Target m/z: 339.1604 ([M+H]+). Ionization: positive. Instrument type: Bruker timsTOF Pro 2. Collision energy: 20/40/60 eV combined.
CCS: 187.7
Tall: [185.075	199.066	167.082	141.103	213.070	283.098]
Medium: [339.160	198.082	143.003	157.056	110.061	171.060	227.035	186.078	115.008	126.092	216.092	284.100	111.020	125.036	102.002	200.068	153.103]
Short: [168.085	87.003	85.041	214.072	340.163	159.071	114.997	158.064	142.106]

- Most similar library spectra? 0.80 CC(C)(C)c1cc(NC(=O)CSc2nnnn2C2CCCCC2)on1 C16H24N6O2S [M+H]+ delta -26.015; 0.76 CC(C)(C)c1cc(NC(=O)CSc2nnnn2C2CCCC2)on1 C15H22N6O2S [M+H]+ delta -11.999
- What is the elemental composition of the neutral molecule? C14H22N6O2S
- Key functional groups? amide; thioether
- Assigned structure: CC(C)(C)c1cc(NC(=O)CSc2nnnn2CC(C)C)on1
